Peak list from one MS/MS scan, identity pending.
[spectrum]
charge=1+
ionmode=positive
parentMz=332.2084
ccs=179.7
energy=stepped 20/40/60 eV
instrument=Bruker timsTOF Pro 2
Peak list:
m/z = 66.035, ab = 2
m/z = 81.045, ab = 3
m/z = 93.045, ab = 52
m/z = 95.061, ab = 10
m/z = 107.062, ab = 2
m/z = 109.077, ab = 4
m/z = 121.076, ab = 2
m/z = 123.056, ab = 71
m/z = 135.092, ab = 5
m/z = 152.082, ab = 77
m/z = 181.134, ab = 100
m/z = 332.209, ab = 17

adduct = [M+H]+
neutral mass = 331.2008
fragments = 181.134 C10H17N2O+; 152.082 C7H10N3O+; 135.092 C8H11N2+; 123.056 C6H7N2O+; 109.077 C6H9N2+; 95.061 C5H7N2+; 93.045 C5H5N2+; 81.045 C4H5N2+
formula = C17H25N5O2
rdbe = 8
smiles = CCn1nccc1C1OCCCC1CNCc1nccnc1OC
